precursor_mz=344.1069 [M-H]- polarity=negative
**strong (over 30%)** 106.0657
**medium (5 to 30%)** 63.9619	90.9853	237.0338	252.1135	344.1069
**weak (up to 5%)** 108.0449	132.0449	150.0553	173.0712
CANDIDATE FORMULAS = C12H26Cl2N3O2P (+0.6 ppm), C13H23F3NO2PS (+0.7 ppm), C11H20N7O2PS (+1.4 ppm), C17H19N3O3S (-1.6 ppm); 37 CHNOPSFCl formulas within 5 ppm
FORMULA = C17H19N3O3S
FRAGMENTS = 252.1135 C15H14N3O-; 237.0338 C10H9N2O3S-; 173.0712 C10H9N2O-; 132.0449 C8H6NO-; 106.0657 C7H8N-; 90.9853 C2H3O2S-; 63.9619 O2S-
SMILES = Cc1ccc(CC(=O)Nc2cccc(N3CCCS3(=O)=O)c2)cn1
INSTRUMENT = Orbitrap ID-X
COLLISION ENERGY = 30% (normalized)
